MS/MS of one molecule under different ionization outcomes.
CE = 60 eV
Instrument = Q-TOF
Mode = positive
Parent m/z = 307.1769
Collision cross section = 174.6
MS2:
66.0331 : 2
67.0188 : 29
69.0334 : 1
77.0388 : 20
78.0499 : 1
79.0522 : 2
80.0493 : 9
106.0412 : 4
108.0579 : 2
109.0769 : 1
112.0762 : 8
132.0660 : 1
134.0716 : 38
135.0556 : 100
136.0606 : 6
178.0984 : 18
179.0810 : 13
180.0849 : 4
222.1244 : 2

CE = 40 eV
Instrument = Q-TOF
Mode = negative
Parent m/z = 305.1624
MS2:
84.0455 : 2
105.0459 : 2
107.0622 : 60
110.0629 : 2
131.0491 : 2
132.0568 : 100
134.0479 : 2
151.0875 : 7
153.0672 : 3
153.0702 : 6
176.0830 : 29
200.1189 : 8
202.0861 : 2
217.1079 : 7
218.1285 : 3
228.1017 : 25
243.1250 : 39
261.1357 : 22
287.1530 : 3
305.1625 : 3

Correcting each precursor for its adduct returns 306.1696 from 307.1769 as [M+H]+, 306.1697 from 305.1624 as [M-H]-.
Formula: C15H22N4O3
Fragments: from the [M-H]- precursor, 261.1357 C13H17N4O2-, 243.1250 C13H15N4O-, 176.0830 C9H10N3O-, 132.0568 C7H6N3-, 107.0622 C6H7N2-
Smiles: CC1Cc2c(C(=O)N3CCNC(=O)C3(C)C)n[nH]c2C(C)O1
Name: rac-4-[(5R,7S)-5,7-dimethyl-1H,4H,5H,7H-pyrano[3,4-c]pyrazole-3-carbonyl]-3,3-dimethylpiperazin-2-one
